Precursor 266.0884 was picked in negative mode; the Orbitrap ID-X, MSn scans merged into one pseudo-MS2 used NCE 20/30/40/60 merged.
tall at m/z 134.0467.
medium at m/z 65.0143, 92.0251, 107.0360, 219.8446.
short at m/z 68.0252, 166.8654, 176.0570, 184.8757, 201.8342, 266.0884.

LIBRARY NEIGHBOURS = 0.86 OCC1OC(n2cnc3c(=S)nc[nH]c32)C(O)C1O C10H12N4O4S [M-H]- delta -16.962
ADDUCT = [M-H]-
FORMULA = C10H13N5O4
PRECURSOR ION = C10H12N5O4-
FRAGMENTS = 176.0570 C7H6N5O-; 134.0467 C5H4N5-
NEUTRAL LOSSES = C5H8O4 (an anhydropentose) to 134.0467
SMILES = Nc1ncnc2c1ncn2C1OC(CO)C(O)C1O
